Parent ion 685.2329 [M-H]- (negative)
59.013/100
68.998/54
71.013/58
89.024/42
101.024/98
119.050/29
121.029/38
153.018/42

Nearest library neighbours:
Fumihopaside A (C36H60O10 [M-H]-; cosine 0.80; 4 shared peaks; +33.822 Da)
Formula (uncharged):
C31H42O17
What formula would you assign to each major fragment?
101.024 C4H5O3-, 89.024 C3H5O3-, 71.013 C3H3O2-, 68.998 C3HO2-, 59.013 C2H3O2-
NP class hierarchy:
Terpenoids > Monoterpenoids > Secoiridoid monoterpenoids
Proposed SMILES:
CC=C1C(OC2OC(CO)C(O)C(O)C2O)OC=C(C(=O)OC)C1CC(=O)OCC1OC(OCCc2ccc(O)cc2)C(O)C(O)C1O
Best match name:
Nuezhenide
The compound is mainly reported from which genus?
Ligustrum
Instrument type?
Orbitrap ID-X
Energy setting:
60% (normalized)
